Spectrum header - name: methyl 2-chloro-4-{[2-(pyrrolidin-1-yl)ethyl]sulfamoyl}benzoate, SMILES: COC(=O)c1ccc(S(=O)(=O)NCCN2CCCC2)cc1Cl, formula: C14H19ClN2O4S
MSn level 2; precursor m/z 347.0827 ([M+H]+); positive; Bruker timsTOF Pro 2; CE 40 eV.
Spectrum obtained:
84.081[9] "C5H10N+",86.097[18] "C5H12N+",99.000[15],154.990[100] "C7H4ClO2+",173.000[4],182.996[39],218.952[49] "C7H4ClO4S+",261.994[37] "C9H9ClNO4S+",347.083[19] "C14H20ClN2O4S+"
